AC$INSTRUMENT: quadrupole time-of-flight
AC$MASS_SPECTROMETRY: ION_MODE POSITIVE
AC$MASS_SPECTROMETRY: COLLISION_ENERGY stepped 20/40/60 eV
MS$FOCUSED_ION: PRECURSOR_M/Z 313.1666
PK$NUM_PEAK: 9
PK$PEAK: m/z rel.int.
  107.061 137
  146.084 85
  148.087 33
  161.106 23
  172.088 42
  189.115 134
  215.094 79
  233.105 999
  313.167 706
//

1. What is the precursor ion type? [M+H]+
2. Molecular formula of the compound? C17H20N4O2
3. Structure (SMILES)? Cc1cc(C)nc(-n2cc(C(=O)OC3(C4CC4)CC3)c(C)n2)n1
